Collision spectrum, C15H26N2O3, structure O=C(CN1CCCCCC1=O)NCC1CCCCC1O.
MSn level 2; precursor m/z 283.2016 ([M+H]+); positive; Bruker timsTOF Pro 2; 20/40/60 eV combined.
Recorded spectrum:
intense (30-100%) | 154.0869	126.0919	98.0966
moderate (5-30%) | 265.1904	112.1124	95.0856
faint (0-5%) | 172.0971	67.0543
Collision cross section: 169.6
